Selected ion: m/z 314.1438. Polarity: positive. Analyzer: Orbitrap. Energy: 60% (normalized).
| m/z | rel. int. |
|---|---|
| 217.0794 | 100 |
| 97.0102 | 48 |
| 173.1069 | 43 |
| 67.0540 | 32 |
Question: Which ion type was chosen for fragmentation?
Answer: [M+H]+
Question: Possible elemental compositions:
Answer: C12H22ClF2N3O2 (-1.1 ppm), C16H19N5S (+1.3 ppm), C15H24ClN3S (-4.5 ppm), C13H17F2N5O2 (+4.8 ppm); 15 CHNOPSFCl formulas within 5 ppm
Question: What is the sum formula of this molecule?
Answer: C16H19N5S
Question: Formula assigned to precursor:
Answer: C16H20N5S+
Question: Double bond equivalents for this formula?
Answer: 10
Question: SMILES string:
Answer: C1Cc2c(sc3nc(C)nc(-n4nc(C)cc4N)c23)CC1C
